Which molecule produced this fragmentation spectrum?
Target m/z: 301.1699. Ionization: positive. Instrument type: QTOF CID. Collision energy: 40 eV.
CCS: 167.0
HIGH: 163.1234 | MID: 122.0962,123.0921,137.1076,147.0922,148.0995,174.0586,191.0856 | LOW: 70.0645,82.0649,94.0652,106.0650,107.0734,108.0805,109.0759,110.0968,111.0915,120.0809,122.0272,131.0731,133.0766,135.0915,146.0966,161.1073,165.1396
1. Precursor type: [M+H]+
2. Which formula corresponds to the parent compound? C13H24N4O2S
3. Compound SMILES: C1(c2c(C)nn(C)c2C)CCCN1CCCS(N)(=O)=O
